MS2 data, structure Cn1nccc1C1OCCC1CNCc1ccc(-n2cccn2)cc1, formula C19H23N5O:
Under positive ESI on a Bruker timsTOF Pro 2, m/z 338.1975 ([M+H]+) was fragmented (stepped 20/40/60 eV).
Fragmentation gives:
m/z	103.0552	128.0629	130.0661	153.1031	157.0770	186.1037	309.1718	338.1981
Relative	4	7	9	19	100	3	8	7
Ion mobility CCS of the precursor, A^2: 170.1
